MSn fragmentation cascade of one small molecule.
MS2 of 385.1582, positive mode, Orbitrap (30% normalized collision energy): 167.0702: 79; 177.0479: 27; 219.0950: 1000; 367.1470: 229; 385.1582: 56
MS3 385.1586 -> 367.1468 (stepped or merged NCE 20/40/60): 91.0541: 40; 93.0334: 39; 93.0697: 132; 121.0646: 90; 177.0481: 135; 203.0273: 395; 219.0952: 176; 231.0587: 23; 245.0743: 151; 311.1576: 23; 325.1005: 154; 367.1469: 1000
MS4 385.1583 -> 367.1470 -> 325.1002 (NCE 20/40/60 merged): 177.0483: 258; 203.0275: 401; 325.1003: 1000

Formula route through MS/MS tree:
C21H25N2O3S+ -(H2O)-> C21H23N2O2S+ -(C3H6)-> C18H17N2O2S+
Q: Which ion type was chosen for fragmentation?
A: [M+H]+
Q: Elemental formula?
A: C21H24N2O3S
Q: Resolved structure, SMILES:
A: CC(C)c1ccc(-c2csc(NC(=O)C3C4CCC(C4)C3C(=O)O)n2)cc1
